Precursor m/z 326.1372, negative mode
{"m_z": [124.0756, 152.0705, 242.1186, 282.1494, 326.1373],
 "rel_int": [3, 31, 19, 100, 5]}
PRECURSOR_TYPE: [M-H]-. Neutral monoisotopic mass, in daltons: 327.1471. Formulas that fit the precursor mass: C15H17N7O2 (+0.3 ppm), C20H19F2NO (+3.1 ppm), C8H22FN9S2 (+6.5 ppm), C15H19F6N (+7.1 ppm), C19H21NO4 (-7.9 ppm); 40 CHNOPSFCl formulas within 10 ppm. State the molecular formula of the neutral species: C19H21NO4. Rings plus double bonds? 10. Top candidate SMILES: c1c(C(=O)O)coc1C(=O)N(CCC)C1CCc2ccccc2C1. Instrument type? Bruker timsTOF Pro 2. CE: 20 eV. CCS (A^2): 208.7.
